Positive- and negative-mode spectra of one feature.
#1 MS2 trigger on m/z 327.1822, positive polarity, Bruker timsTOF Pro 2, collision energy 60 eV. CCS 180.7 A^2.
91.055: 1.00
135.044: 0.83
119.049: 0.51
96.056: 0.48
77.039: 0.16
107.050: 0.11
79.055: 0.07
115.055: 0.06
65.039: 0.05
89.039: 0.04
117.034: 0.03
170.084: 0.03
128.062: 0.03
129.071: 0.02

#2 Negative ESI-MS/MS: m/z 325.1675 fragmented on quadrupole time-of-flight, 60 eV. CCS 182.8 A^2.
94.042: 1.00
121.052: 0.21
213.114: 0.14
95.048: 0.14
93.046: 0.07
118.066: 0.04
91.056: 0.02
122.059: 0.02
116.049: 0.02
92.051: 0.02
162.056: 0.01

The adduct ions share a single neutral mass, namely 326.1749 from 327.1822 as [M+H]+; 326.1748 from 325.1675 as [M-H]-.
Q: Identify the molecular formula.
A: C18H22N4O2
Q: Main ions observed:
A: from the [M+H]+ precursor, 135.044 C8H7O2+; 119.049 C8H7O+; 96.056 C4H6N3+; 91.055 C7H7+; 77.039 C6H5+
Q: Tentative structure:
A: CC1CC(n2nnc3c2CN(Cc2cccc(C(=O)O)c2)CC3)C1
